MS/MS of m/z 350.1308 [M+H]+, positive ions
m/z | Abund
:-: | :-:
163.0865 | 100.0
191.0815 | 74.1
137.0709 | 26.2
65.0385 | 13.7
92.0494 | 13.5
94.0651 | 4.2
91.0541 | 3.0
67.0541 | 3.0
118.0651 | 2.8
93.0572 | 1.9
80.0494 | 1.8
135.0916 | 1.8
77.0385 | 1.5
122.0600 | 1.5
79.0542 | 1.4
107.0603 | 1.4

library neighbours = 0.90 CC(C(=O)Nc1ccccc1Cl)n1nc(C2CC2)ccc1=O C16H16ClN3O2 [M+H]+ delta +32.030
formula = C17H17F2N3O3
groups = amide, benzene ring
smiles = C1Cc2cc(=O)n(C(C)C(=O)Nc3cccc(OC(F)F)c3)nc2C1
instrument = Orbitrap ID-X, MSn scans merged into one pseudo-MS2
collision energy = NCE 15/20/40/60 merged
